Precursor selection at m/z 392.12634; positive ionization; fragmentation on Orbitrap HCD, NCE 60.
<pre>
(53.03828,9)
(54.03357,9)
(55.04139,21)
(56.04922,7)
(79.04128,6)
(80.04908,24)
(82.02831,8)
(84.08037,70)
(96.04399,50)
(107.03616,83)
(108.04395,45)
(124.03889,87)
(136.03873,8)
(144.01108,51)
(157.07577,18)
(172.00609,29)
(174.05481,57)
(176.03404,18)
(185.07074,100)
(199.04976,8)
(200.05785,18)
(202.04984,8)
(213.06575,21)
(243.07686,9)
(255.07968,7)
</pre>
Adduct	[M+H]+
Formula	C18H21N3O5S
Smiles	c12cc(NC(=O)c3cc(S(=O)(=O)N4CCCCC4)cn3C)ccc1OCO2
